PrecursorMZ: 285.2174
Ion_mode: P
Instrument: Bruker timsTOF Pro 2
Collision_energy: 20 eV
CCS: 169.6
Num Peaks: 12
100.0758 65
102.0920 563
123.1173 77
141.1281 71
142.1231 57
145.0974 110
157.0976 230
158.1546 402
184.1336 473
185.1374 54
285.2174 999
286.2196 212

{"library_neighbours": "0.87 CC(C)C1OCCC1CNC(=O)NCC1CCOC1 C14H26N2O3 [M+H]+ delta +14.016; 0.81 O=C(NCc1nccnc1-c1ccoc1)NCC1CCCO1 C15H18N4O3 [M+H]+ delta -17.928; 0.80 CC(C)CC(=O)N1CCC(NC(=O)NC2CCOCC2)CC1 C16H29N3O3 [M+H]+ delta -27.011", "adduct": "[M+H]+", "neutral_mass": "284.2100", "formula": "C15H28N2O3", "smiles": "CC(C)(C)C1OCCC1CNC(=O)NCC1CCOC1"}
